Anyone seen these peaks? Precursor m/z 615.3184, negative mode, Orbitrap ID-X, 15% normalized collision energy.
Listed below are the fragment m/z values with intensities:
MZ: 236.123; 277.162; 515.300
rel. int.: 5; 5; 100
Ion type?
[M-H]-
Formulas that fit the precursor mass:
C35H52O5S2 (+0.1 ppm), C24H47ClF2N8O6 (-3.0 ppm), C28H49N4O9P (+3.2 ppm), C23H47ClF6N8S (+3.2 ppm), C40H47ClF2O (-4.3 ppm); 211 CHNOPSFCl formulas within 5 ppm
What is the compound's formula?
C35H52O5S2
What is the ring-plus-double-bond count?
10
Identify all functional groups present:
carboxylic acid; ester; phenol; thioether; benzene ring
Q: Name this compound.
Succinobucol
Can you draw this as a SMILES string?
O=C(CCC(=O)O)Oc1c(C(C)(C)C)cc(SC(C)(C)Sc2cc(C(C)(C)C)c(O)c(C(C)(C)C)c2)cc1C(C)(C)C
